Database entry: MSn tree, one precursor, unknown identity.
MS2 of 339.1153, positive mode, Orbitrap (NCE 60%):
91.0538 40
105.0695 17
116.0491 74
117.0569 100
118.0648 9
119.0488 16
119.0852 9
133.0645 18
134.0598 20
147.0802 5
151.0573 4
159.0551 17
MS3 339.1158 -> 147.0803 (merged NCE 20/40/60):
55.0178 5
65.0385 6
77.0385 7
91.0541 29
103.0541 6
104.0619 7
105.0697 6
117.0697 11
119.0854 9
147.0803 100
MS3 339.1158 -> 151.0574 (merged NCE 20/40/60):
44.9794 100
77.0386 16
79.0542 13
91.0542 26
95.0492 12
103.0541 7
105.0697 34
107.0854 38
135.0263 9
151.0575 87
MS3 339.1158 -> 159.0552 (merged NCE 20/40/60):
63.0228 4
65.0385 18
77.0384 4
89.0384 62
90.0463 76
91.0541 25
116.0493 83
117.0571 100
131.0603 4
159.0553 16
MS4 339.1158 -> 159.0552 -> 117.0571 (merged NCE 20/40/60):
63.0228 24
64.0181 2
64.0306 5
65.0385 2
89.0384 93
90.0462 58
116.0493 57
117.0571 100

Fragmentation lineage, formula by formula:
C19H19N2O2S+ -(C9H8N2OS)-> C10H11O+
C19H19N2O2S+ -(C10H8N2O2)-> C9H11S+
C19H19N2O2S+ -(C10H12OS)-> C9H7N2O+ -(CNO)-> C8H7N+
adduct	[M+H]+
formula	C19H18N2O2S
smiles	Cc1ccc(C)c(C(=O)CSc2nnc(-c3ccccc3C)o2)c1
